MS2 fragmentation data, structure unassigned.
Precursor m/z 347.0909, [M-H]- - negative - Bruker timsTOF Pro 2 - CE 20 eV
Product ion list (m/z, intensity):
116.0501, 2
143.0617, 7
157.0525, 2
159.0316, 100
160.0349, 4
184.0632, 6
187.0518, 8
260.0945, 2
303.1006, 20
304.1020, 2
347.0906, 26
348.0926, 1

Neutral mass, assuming [M-H]-: 347.0909 + 1.0073 = 348.0982 Da.
Against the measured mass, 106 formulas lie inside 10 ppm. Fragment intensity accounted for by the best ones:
C14H13FN6O4 -0.2 ppm, 98%
C15H17N4O4P -1.6 ppm, 98%
C16H17ClN4O3 -2.1 ppm, 95%
C17H12N6O3 +3.1 ppm, 98%
Coverage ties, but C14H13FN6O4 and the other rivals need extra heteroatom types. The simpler C17H12N6O3 is right (+3.1 ppm; RDBE 15).
Product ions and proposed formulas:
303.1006 C16H11N6O-, loss of carbon dioxide (CO2)
187.0518 C10H7N2O2-, loss of C7H4N4O
159.0316 C7H3N4O-, loss of C10H8N2O2
143.0617 C9H7N2-, loss of C8H4N4O3
Formula C17H12N6O3 - structure O=C(O)c1cc(C(=O)Nc2ccc3[nH]nnc3c2)n(-c2ccccc2)n1.
